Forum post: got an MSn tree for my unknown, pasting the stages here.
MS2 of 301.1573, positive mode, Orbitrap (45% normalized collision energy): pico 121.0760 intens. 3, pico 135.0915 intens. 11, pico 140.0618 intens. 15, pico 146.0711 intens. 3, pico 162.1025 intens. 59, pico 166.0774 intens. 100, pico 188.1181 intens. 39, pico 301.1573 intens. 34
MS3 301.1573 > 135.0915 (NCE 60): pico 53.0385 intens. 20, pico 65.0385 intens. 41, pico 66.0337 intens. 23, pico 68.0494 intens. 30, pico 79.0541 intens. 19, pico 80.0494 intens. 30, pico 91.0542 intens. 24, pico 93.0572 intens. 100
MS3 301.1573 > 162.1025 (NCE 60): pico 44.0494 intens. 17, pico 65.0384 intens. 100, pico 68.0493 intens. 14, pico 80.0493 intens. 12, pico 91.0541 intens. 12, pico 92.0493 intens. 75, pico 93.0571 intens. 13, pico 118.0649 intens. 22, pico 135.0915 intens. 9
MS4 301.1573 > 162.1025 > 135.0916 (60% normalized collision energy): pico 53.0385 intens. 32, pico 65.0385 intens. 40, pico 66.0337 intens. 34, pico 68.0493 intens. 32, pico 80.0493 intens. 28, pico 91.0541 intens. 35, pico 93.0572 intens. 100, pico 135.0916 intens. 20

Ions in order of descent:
C15H18FN6+ -(C6H6FN3)-> C9H12N3+ -(CHN)-> C8H11N2+
Selected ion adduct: [M+H]+
State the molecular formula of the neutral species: C15H17FN6
Putative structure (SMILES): Fc1cncnc1N1CCN(c2cc(C3CC3)ncn2)CC1
